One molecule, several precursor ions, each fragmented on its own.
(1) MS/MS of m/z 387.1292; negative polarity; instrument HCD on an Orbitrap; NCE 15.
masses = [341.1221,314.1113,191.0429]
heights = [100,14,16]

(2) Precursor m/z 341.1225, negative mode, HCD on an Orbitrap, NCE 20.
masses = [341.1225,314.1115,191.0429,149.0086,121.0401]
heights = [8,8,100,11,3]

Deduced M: 342.1310 from 387.1292 as [M+HCOO]-; 342.1298 from 341.1225 as [M-H]-.
- From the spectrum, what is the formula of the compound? C15H17F3N4O2
- Fragment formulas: from the [M-H]- precursor, 314.1115 C14H15F3N3O2-
- Report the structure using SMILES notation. C(=O)(NC1(C#N)CCCCC1)C(C)n1nc(C(F)(F)F)ccc1=O
